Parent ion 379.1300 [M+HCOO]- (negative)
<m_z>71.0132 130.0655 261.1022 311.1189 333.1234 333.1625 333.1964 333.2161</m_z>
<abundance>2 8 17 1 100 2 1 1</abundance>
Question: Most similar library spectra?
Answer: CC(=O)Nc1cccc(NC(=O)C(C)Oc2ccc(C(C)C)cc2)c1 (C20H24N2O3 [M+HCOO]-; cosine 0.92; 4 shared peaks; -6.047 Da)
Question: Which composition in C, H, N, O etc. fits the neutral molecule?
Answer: C20H18N2O3
Question: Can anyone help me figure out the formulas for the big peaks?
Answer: 333.1234 C20H17N2O3-, 261.1022 C17H13N2O-
Question: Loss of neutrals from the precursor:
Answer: CH2O2 (formic acid from the adduct) to 333.1234
Question: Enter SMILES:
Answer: Cc1[nH]c2ccccc2c1C1c2ccccc2C(=O)N1CCC(=O)O
Question: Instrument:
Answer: Orbitrap ID-X
Question: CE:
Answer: NCE 20%
